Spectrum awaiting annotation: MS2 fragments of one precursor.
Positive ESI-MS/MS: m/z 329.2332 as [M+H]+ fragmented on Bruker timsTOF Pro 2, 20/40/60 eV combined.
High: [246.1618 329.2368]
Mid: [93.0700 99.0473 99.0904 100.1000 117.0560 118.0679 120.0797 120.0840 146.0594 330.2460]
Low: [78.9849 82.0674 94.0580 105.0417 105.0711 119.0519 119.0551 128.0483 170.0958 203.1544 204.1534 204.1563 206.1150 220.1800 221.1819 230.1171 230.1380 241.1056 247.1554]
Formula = C19H28N4O
Rdbe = 8
Groups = tertiary amine, urea, benzene ring, piperazine
Smiles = CN1CCN(Cc2ccccc2CNC(=O)NC2CC=CC2)CC1
